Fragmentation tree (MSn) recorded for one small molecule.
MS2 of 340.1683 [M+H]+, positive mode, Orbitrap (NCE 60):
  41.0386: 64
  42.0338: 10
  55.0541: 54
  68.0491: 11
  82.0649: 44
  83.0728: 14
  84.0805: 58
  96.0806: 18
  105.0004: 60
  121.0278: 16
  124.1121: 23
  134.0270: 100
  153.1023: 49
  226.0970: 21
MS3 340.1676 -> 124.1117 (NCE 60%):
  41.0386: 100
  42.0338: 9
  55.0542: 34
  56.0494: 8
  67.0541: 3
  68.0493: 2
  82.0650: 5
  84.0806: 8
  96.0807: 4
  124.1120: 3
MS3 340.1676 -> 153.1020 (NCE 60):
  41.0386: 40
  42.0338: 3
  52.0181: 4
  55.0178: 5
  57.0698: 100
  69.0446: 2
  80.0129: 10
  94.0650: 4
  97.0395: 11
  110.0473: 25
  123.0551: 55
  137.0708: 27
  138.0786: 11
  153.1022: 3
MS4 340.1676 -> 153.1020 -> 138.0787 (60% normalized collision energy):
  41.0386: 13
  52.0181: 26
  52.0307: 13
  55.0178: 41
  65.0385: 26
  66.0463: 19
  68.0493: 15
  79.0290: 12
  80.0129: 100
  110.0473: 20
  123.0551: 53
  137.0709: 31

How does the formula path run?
C16H26N3O3S+ -(C8H13NO2S)-> C8H13N2O+ -(CH3)-> C7H10N2O+
FORMULA: C16H25N3O3S
SMILES: CC(C)(C)c1ccc(OCC2CCN(S(=O)(=O)C3CC3)C2)nn1
